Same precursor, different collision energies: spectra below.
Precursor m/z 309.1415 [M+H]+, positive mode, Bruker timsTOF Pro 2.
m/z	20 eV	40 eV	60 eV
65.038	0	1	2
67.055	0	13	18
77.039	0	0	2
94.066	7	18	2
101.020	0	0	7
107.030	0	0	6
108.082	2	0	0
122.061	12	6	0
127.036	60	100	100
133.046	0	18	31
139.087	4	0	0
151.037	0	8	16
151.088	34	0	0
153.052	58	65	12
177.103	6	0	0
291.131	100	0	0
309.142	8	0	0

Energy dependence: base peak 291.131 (C16H17F2N2O+) at low CE -> 127.036 (C7H5F2+) at high CE.
Formula: C16H18F2N2O2. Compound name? 1-cyano-N-[3-(2,4-difluorophenyl)-2-hydroxypropyl]cyclopentane-1-carboxamide. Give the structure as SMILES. c1cc(F)cc(F)c1CC(O)CNC(=O)C1(C#N)CCCC1.
